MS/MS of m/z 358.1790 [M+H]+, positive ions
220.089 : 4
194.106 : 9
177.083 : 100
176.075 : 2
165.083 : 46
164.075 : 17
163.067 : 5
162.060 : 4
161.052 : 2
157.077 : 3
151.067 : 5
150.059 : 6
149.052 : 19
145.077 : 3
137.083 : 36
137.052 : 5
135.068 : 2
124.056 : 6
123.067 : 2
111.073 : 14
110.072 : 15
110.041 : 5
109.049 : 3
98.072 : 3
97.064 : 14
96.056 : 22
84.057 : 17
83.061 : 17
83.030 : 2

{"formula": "C17H20FN7O", "smiles": "Cc1nnc2n1CC(C(=O)NCCc1nc3c(F)cccc3n1C)NC2", "instrument": "Bruker timsTOF Pro 2", "collision_energy": "60 eV", "ccs": "174.3"}
